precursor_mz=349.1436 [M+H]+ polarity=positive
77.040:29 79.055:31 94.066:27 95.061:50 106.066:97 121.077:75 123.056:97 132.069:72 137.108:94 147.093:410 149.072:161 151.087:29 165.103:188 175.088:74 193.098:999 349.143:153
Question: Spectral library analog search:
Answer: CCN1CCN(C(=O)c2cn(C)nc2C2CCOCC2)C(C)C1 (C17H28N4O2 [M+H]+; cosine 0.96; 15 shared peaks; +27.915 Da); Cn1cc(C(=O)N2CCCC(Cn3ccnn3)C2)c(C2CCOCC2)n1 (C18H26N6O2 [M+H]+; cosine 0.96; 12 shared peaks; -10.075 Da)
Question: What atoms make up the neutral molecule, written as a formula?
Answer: C17H21ClN4O2
Question: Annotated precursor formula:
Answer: C17H22ClN4O2+
Question: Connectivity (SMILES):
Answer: CC(NC(=O)c1cn(C)nc1C1CCOCC1)c1ccc(Cl)cn1
Question: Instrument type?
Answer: Bruker timsTOF Pro 2
Question: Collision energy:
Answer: 20/40/60 eV combined
Question: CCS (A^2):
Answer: 184.2
